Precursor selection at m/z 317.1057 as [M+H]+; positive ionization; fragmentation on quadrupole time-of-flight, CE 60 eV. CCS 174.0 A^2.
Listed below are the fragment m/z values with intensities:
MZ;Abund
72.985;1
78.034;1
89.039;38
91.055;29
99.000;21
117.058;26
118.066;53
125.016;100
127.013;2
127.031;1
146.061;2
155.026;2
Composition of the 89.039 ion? C7H5+
Anyone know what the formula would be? C17H17ClN2O2
Number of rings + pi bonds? 10
Assigned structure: COc1c(Cl)cccc1CNC(=O)C1CCc2cccnc21
